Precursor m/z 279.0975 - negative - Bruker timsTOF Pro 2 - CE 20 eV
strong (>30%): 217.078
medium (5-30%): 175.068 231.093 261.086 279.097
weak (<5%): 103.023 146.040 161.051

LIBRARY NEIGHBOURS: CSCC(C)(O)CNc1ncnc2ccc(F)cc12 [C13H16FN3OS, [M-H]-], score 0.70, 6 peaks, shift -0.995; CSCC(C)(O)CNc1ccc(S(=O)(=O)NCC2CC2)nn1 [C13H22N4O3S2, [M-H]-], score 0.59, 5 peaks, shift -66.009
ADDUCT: [M-H]-
NEUTRAL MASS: 280.1046
FORMULA: C14H17FN2OS
NEUTRAL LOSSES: H2O (water) to 261.086, CH4S (methanethiol) to 231.093
GROUPS: alcohol; thioether; benzene ring; pyridine; aryl fluoride
SMILES: CSCC(C)(O)CNc1ccc2ccc(F)cc2n1
